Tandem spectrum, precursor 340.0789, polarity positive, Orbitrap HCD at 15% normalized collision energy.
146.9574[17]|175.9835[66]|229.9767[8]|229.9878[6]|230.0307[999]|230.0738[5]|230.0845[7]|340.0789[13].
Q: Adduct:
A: [M+H]+
Q: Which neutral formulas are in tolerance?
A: C10H20ClF2NO5S (-0.8 ppm), C14H17N3O3S2 (+1.4 ppm), C12H14N5O5P (-4.8 ppm); 47 CHNOPSFCl formulas within 5 ppm
Q: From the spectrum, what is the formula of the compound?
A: C14H17N3O3S2
Q: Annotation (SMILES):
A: O(c1ccc(C)nn1)C1CCCN(S(=O)(=O)c2cccs2)C1
